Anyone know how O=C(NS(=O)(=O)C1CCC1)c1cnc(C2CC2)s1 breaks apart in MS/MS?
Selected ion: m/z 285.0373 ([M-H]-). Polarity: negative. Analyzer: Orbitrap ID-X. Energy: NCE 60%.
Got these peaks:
56.9799 = 100%; 41.9981 = 8%; 124.0221 = 7%; 63.9619 = 4%
